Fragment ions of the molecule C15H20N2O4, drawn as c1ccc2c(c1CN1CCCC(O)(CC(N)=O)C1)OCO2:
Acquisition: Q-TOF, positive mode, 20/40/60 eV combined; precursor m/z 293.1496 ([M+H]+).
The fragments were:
mz;Rel. Int. [%];Ion
135.044;100;C8H7O2+
293.150;49;C15H21N2O4+
77.039;24;C6H5+
275.140;18;C15H19N2O3+
79.055;10;C6H7+
105.034;9;C7H5O+
196.095;8;
126.053;5;
98.060;3;C5H8NO+
72.081;3;C4H10N+
CCS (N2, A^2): 163.0
